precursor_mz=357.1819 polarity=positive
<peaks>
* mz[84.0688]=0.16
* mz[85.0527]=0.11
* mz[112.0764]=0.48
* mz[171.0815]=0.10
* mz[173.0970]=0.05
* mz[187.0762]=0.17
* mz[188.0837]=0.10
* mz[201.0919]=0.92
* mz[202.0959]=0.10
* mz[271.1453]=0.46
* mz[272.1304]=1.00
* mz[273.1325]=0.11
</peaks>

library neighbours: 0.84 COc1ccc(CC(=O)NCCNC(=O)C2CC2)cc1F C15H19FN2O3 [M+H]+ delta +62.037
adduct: [M+H]+
neutral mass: 356.1736
candidate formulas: C18H29O5P (-1.8 ppm), C20H24N2O4 (+2.9 ppm), C14H25N6O3P (+5.8 ppm), C15H22F2N6O2 (-7.3 ppm), C19H27F2O2P (+8.3 ppm); 58 CHNOPSFCl formulas within 10 ppm
formula: C20H24N2O4
precursor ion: C20H25N2O4+
fragments: 272.1304 C16H18NO3+; 271.1453 C16H19N2O2+; 201.0919 C13H13O2+; 187.0762 C12H11O2+; 171.0815 C12H11O+; 112.0764 C6H10NO+; 85.0527 C4H7NO+; 84.0688 C4H8N2+
groups: amide; benzene ring; furan
name: N-[2-(cyclopropylformamido)ethyl]-2-{8-oxatricyclo[7.4.0.0,2,7]trideca-1(9),2,4,6-tetraen-4-yloxy}acetamide
smiles: O=C(COc1ccc2oc3c(c2c1)CCCC3)NCCNC(=O)C1CC1
instrument: Bruker timsTOF Pro 2
collision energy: 40 eV
ccs: 197.8
